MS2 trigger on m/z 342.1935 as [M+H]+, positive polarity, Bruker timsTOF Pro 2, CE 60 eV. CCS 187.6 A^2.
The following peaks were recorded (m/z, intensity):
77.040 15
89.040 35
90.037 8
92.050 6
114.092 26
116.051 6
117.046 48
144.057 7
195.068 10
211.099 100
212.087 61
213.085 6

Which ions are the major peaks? 211.099 C12H11N4+; 195.068 C11H7N4+; 144.057 C8H6N3+; 114.092 C6H12NO+; 77.040 C6H5+. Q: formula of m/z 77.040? C6H5+. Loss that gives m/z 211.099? C6H13NO2. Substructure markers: 77.040 = phenyl. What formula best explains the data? C18H23N5O2. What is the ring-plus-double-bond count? 10. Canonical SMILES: C1CC1c1nc(C(=O)NCCNC(=O)C(C)C)nn1-c1ccccc1. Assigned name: N-{2-[(5-cyclopropyl-1-phenyl-1H-1,2,4-triazol-3-yl)formamido]ethyl}-2-methylpropanamide.
